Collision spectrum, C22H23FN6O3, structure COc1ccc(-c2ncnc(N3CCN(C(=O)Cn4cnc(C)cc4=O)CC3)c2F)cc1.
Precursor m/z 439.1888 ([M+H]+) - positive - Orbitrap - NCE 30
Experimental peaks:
123.0551 (26), 141.0657 (54), 151.0500 (999), 289.1459 (471), 439.1875 (114)
